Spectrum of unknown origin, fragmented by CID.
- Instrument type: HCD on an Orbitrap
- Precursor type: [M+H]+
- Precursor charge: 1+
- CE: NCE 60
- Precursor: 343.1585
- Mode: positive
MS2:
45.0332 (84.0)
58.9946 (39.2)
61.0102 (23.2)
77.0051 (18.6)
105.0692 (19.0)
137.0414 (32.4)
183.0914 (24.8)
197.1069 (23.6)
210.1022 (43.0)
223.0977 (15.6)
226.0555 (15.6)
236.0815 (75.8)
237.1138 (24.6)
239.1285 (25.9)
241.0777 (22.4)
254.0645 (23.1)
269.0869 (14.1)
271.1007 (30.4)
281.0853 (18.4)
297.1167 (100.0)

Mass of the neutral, [M+H]+ basis: 343.1585 - 1.0073 = 342.1512 Da
Q: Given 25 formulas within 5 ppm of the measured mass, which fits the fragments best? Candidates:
C18H22N4OS -0.6 ppm, 97%
C10H26N6O3S2 +1.3 ppm, 94%
C11H19FN10S +3.9 ppm, 68%
Fragment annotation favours C18H22N4OS, with a -0.6 ppm error and RDBE of 10.
Proposed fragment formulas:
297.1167 C16H17N4S+, loss of ethanol (C2H6O)
271.1007 C14H15N4S+, loss of C4H8O
239.1285 C14H15N4+, loss of C4H8OS
237.1138 C14H13N4+, loss of C4H10OS
105.0692 C8H9+, loss of C10H14N4OS
77.0051 C2H5OS+, loss of C16H18N4
61.0102 C2H5S+, loss of C16H18N4O
58.9946 C2H3S+, loss of C16H20N4O
45.0332 C2H5O+, loss of C16H18N4S
Best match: n1nc(C)c2cnn(-c3ccc(C)c(C)c3)c2c1SCCOCC [C18H22N4OS]
